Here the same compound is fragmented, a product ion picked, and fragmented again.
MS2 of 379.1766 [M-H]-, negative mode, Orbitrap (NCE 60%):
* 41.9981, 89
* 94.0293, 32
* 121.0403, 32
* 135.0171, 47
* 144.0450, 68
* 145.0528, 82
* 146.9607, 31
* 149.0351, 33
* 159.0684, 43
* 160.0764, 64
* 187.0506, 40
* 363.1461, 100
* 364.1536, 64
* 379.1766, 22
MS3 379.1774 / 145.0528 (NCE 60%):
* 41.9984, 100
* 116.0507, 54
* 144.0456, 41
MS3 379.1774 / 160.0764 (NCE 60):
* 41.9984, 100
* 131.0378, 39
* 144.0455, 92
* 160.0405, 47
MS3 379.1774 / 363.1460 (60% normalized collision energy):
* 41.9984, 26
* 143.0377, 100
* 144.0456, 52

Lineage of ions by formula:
C21H23N4O3-, minus C11H13N3O2 gives C10H10NO-
C21H23N4O3-, minus CH4 gives C20H19N4O3-
1. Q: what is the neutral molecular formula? C21H24N4O3
2. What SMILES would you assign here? CC1(C)C(=O)Nc2cc(C(=O)NCc3cccc(N4CCOCC4)n3)ccc21
